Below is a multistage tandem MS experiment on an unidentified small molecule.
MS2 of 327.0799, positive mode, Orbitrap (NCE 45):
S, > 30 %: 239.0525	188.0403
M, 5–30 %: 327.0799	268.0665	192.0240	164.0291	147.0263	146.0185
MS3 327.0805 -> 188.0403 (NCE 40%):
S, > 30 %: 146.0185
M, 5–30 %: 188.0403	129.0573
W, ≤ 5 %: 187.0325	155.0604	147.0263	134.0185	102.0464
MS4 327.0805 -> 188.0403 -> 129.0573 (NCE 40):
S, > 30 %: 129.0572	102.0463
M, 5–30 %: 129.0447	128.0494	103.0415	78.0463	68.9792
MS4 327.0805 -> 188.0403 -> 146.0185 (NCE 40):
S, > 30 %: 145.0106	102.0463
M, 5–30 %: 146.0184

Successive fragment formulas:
C17H15N2O3S+ -(C7H7O3)-> C10H8N2S+ -(CHNS)-> C9H7N+
C17H15N2O3S+ -(C7H7O3)-> C10H8N2S+ -(CH2N2)-> C9H6S+
Question: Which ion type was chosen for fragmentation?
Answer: [M+H]+
Question: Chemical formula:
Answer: C17H14N2O3S
Question: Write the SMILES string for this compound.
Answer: Nc1nc(-c2ccc(Oc3ccccc3)cc2)c(CC(=O)O)s1
